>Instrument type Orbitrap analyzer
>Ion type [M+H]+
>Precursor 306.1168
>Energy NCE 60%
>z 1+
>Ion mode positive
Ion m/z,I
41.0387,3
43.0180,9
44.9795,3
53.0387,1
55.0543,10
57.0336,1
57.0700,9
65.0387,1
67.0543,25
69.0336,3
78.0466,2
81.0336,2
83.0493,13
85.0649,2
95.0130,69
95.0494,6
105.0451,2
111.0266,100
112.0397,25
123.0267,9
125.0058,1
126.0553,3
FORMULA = C16H19NO3S
SMILES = C1COCCC1N(CCc1cccs1)C(=O)c1ccco1
